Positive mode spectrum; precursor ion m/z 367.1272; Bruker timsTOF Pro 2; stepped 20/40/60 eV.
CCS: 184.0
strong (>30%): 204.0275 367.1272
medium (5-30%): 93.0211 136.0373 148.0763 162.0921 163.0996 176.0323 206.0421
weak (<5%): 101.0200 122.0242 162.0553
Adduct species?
[M+H]+
Formula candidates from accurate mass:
C18H17F3N2O3 (+2.2 ppm), C13H23F4O5P (-5.5 ppm), C14H24Cl2N4O3 (-7.2 ppm); 118 CHNOPSFCl formulas within 10 ppm
Molecular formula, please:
C18H17F3N2O3
What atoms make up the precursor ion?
C18H18F3N2O3+
Structure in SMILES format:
COc1ccc2c(c1)CCCN2C(=O)c1ccc(OCC(F)(F)F)nc1
Identify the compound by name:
6-methoxy-1-[6-(2,2,2-trifluoroethoxy)pyridine-3-carbonyl]-1,2,3,4-tetrahydroquinoline
